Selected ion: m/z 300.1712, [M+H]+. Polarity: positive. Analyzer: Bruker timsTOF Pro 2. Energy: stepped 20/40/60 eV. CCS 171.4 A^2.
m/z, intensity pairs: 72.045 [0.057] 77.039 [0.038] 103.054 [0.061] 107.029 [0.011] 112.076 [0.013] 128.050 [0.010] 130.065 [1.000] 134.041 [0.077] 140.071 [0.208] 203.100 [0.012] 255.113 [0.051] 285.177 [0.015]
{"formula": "C17H21N3O2", "smiles": "CN(C)C(=O)C1CC1C(=O)N(C)Cc1cccc2[nH]ccc12"}
